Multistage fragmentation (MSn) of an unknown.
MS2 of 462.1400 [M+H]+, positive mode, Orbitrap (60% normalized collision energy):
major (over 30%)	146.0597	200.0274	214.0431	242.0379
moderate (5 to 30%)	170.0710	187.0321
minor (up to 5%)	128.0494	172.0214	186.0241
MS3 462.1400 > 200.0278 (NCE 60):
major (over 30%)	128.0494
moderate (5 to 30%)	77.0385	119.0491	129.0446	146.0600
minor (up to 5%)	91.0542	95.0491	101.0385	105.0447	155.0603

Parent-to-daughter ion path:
C24H21FN5O2S+ -(C14H15FN2O2)-> C10H6N3S+
Chemical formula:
C24H20FN5O2S
Resolved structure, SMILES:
O=C(CSc1nnc2ccc3ccccc3n12)N1CCC(c2noc3ccc(F)cc23)CC1
